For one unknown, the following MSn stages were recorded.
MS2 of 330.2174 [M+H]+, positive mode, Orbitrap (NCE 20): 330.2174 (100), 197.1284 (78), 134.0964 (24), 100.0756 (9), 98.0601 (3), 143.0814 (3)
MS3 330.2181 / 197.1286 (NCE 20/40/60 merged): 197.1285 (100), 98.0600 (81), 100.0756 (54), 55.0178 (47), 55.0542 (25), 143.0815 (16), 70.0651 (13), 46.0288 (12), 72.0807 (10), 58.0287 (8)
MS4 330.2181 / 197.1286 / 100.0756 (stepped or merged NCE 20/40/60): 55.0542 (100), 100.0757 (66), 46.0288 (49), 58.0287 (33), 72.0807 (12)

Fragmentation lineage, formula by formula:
C19H28N3O2+, minus C9H11N gives C10H17N2O2+, minus C5H7NO gives C5H10NO+
1. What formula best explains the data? C19H27N3O2
2. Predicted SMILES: CCC(CNC(=O)C1CCCC(=O)N1)N1CCc2ccccc2C1
